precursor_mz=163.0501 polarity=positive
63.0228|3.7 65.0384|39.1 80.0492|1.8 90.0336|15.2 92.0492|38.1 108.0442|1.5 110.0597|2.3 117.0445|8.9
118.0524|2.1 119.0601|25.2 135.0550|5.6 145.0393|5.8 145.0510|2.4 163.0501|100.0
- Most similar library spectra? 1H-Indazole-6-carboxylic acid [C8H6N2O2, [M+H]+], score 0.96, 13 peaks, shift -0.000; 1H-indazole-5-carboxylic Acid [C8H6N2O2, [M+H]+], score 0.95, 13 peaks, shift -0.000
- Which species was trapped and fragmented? [M+H]+
- Determine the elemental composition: C8H6N2O2
- Proposed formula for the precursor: C8H7N2O2+
- Fragmentation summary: 145.0393 C8H5N2O+; 119.0601 C7H7N2+; 117.0445 C7H5N2+
- RDB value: 7
- Proper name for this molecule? 1H-Indazole-4-carboxylic Acid
- Identify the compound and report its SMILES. c1n[nH]c2cccc(C(=O)O)c12
- Instrument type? Orbitrap ID-X
- Collision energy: stepped or merged NCE 20/45/60
